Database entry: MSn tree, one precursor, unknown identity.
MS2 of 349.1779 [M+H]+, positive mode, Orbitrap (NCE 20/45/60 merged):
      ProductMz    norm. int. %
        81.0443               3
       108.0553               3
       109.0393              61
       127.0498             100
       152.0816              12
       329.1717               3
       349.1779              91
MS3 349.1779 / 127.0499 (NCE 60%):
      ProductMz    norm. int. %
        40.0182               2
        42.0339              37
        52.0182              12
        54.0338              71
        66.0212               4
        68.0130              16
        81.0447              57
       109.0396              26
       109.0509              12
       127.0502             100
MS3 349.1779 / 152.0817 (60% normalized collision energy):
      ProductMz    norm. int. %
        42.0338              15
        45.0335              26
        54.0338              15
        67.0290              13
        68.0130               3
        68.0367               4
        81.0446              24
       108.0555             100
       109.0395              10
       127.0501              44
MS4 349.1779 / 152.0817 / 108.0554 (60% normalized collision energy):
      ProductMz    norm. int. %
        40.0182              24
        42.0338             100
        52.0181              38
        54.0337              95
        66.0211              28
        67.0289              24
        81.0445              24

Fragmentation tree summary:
C16H22FN6O2+, minus C9H12FN3O gives C7H10N3O+, minus C2H4O gives C5H6N3+
formula	C16H21FN6O2
smiles	CC(C)c1nc(N2CCN(C(=O)c3cn(C)cn3)CC2)[nH]c(=O)c1F
